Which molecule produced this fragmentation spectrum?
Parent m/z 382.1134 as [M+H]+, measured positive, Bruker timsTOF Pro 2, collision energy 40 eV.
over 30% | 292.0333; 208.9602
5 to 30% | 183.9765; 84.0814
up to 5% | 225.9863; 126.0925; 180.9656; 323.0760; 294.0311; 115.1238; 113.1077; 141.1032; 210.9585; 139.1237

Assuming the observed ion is [M+H]+, M is 382.1134 - 1.0073 = 381.1061 Da.
Allowing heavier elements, C17H24BrN3O2 fits at +2.5 ppm (RDBE 7).
Fragment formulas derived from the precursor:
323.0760 C15H20BrN2O+, loss of C2H5NO
292.0333 C14H15BrNO+, loss of C3H10N2O
225.9863 C9H9BrNO+, loss of C8H16N2O
208.9602 C9H6BrO+, loss of C8H19N3O
183.9765 C7H7BrN+, loss of C10H18N2O2
180.9656 C8H6Br+, loss of C9H19N3O2
126.0925 C7H12NO+, loss of C10H13BrN2O
84.0814 C5H10N+, loss of C12H15BrN2O2
Fragment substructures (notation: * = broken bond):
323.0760 *C(CC(=O)N1CCCC1CNC)c1ccc(Br)cc1
292.0333 *CC1CCCN1C(=O)CC(*)c1ccc(Br)cc1
225.9863 *C(NC(C)=O)c1ccc(Br)cc1
208.9602 *C(=O)CC(*)c1ccc(Br)cc1
Structure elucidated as CNCC1CCCN1C(=O)CC(NC(C)=O)c1ccc(Br)cc1; its formula is C17H24BrN3O2.
